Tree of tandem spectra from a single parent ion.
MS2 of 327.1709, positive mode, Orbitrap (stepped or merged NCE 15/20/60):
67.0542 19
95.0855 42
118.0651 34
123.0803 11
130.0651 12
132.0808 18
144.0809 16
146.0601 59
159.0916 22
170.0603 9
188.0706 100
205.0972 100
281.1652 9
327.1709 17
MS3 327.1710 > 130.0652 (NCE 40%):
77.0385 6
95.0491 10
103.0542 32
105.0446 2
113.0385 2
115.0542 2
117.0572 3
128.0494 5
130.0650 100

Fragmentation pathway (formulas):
C19H23N2O3+ -(C10H15NO3)-> C9H8N+
What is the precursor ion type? [M+H]+. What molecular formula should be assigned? C19H22N2O3. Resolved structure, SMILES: O=C(CC1=CCCCC1)NC(Cc1c[nH]c2ccccc12)C(=O)O.
